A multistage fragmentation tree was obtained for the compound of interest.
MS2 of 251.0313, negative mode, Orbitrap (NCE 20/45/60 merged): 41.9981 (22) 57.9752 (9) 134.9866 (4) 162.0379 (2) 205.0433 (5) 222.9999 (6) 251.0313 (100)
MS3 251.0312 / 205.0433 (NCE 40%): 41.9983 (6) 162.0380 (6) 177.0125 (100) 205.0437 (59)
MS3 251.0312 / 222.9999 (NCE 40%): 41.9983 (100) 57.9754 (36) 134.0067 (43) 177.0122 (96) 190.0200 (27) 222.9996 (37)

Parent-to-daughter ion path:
C11H11N2OS2-, minus CH2S gives C10H9N2OS-
C11H11N2OS2-, minus C2H4 gives C9H7N2OS2-
{"adduct": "[M-H]-", "formula": "C11H12N2OS2", "smiles": "CSc1nc2sc3c(c2c(=O)[nH]1)CCCC3"}
